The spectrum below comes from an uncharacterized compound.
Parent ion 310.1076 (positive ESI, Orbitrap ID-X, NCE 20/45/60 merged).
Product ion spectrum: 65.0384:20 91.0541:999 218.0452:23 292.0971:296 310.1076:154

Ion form [M+H]+; neutral M computed as 310.1076 - 1.0073 = 309.1003.
Note: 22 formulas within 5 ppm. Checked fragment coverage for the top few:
C18H15NO4 +0.7 ppm, 100%
C11H15N7O2S -1.5 ppm, 100%
C8H13F2N7O4 +2.0 ppm, 100%
C10H19N3O6S +2.8 ppm, 100%
C15H16FNO5 -3.0 ppm, 100%
Equal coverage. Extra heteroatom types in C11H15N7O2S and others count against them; C18H15NO4 stands (+0.7 ppm, RDBE 12).
Main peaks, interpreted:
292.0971 C18H14NO3+, loss of water (H2O)
91.0541 C7H7+, loss of C11H9NO4; benzyl/tropylium
Bond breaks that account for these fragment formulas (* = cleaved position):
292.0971 *C(=O)c1cc2ccc(N(C)Cc3ccccc3)cc2oc1=O
91.0541 *Cc1ccccc1
Name: 7ACC2; Formula: C18H15NO4; SMILES: CN(Cc1ccccc1)c1ccc2cc(C(=O)O)c(=O)oc2c1
